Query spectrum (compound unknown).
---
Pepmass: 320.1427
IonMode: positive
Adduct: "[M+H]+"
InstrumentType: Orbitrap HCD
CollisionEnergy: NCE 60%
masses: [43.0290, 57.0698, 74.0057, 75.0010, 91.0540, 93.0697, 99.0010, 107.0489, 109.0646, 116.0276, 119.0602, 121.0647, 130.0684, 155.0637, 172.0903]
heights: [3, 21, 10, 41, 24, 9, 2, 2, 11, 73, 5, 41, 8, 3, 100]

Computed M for [M+H]+: 320.1427 - 1.0073 = 319.1354
How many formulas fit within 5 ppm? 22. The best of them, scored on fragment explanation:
C16H21N3O2S -0.1 ppm, 100%
C11H22ClN7S +2.6 ppm, 97%
C13H22FN3O3S -3.7 ppm, 100%
C9H18FN9OS +4.8 ppm, 100%
Parsimony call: C16H21N3O2S (-0.1 ppm, RDBE 8) beats C13H22FN3O3S, which covers the fragments equally but needs more heteroatom kinds.
Which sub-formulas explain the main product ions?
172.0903 C7H14N3S+, loss of C9H8O2
155.0637 C7H11N2S+, loss of C9H11NO2
121.0647 C8H9O+, loss of C8H13N3OS
116.0276 C3H6N3S+, loss of C13H16O2
109.0646 C7H9O+, loss of C9H13N3OS
93.0697 C7H9+, loss of C9H13N3O2S
91.0540 C7H7+, loss of C9H15N3O2S; benzyl/tropylium
57.0698 C4H9+, loss of C12H13N3O2S; butyl cation
Portions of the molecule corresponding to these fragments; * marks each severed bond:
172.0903 *Nc1nnc(CC(C)(C)C)s1
155.0637 *c1nnc(CC(C)(C)C)s1
121.0647 *Cc1ccccc1OC
116.0276 *Cc1nnc(N*)s1
Formula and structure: C16H21N3O2S; COc1ccccc1CC(=O)Nc1nnc(CC(C)(C)C)s1
